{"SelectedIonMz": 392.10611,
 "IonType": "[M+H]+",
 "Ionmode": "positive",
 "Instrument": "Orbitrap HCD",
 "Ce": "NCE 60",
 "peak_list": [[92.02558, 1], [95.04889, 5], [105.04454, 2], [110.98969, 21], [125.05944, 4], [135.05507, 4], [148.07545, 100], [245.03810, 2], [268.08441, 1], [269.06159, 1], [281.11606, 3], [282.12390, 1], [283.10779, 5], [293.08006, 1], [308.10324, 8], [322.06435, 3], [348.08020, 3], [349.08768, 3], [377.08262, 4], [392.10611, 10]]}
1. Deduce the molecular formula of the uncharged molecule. C21H17N3O3S
2. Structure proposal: c1cc(NC(=O)c2cccs2)cc2c(=O)n(-c3ccc(OC)cc3)c(C)nc12
